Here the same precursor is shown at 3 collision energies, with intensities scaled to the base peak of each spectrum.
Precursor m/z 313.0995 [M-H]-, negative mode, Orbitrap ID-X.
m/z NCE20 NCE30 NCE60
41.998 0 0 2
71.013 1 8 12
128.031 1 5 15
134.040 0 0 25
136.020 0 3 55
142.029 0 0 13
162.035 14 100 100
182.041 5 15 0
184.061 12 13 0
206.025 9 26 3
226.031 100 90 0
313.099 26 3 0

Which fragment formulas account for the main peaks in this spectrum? 184.061 C8H10NO4-, 134.040 C8H5FN-, 128.031 C6H4F2N-, 71.013 C3H3O2-
Which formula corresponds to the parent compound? C14H16F2N2O4
Structural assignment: O=C(CC(C(=O)O)N1CCOCC1)Nc1ccc(F)cc1F
